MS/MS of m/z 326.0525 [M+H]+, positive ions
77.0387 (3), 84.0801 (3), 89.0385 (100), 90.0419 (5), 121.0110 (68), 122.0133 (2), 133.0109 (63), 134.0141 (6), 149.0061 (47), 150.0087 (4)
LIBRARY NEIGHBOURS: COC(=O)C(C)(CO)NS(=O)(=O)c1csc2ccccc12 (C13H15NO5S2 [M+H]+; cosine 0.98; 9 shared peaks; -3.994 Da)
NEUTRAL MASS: 325.0442
CANDIDATE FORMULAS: C14H15NO4S2 (+3.0 ppm), C13H11NO9 (+5.7 ppm), C13H10F2N3O3P (+7.5 ppm), C19H13Cl2N (+8.4 ppm); 84 CHNOPSFCl formulas within 10 ppm
FORMULA: C14H15NO4S2
DIAGNOSTIC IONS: 77.0387 = phenyl
GROUPS: carboxylic acid, sulfonamide, benzene ring, pyrrolidine, thiophene
SMILES: CC1CCC(C(=O)O)N1S(=O)(=O)c1csc2ccccc12
INSTRUMENT: Bruker timsTOF Pro 2
COLLISION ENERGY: 60 eV
CCS: 162.4
